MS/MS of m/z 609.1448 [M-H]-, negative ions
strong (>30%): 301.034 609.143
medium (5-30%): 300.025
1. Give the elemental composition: C27H30O16
2. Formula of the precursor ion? C27H29O16-
3. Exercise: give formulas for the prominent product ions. 301.034 C15H9O7-, 300.025 C15H8O7-
4. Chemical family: Flavonoids / Flavonoid glycosides
5. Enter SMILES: CC1OC(OCC2OC(Oc3c(-c4ccc(O)c(O)c4)oc4cc(O)cc(O)c4c3=O)C(O)C(O)C2O)C(O)C(O)C1O
6. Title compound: RUTIN
7. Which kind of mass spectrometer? Orbitrap ID-X
8. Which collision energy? NCE 20%
